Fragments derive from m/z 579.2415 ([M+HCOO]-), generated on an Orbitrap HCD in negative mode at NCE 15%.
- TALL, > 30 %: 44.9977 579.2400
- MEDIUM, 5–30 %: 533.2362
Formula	C30H32F2N4O3
Neutral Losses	CH2O2 (formic acid from the adduct) to 533.2362
Rdbe	16
Groups	lactam; methoxy; benzene ring; imidazole; aryl fluoride
Smiles	c1cc(N2C(=O)CCCC2c2nc3cc(-c4c(C)noc4C)ccc3n2C2CCC(OC)CC2)cc(F)c1F
Name	Inobrodib
